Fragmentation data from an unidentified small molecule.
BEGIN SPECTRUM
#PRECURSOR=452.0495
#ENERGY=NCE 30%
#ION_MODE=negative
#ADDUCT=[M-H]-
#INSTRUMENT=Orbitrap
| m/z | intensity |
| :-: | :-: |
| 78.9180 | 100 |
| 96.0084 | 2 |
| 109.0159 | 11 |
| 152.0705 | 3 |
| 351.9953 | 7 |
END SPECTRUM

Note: [M-H]- assumed; M = 452.0495 + 1.0073 = 453.0568 Da.
Allowing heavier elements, C23H20BrNO4 fits at -1.8 ppm (RDBE 14).
Product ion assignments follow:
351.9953 C18H11BrNO2-, loss of C5H8O2
152.0705 C8H10NO2-, loss of C15H9BrO2
109.0159 C5H3NO2-, loss of C18H16BrO2
78.9180 Br-, loss of C23H19NO4; bromide
Substructures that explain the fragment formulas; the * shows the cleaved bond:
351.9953 *N1C(=O)C2C3c4ccccc4C(Br)(c4ccccc43)C2C1=O
Assigned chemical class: Lignans, neolignans and related compounds > Aryltetralin lignans
Structure: CC(C)C(C(=O)O)N1C(=O)C2C3c4ccccc4C(Br)(c4ccccc43)C2C1=O (C23H20BrNO4).
Note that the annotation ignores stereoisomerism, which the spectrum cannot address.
